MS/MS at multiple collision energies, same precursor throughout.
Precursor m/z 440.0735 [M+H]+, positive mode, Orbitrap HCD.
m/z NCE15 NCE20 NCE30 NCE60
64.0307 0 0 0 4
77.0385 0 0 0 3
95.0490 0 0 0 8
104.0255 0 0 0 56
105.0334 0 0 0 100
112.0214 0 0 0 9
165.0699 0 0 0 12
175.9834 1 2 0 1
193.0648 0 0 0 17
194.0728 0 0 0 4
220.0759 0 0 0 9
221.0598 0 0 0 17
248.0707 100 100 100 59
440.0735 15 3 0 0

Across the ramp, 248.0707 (C16H10NO2+) is the base peak at the low end and 105.0334 (C7H5O+) at the high end.
Q: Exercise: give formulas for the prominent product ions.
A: 248.0707 C16H10NO2+; 105.0334 C7H5O+; 104.0255 C7H4O+
Q: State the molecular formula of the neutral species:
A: C21H17N3O4S2
Q: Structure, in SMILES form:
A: NS(=O)(=O)c1ccc(CNC(=O)c2ccccc2-c2ncc(-c3ccccc3)o2)s1
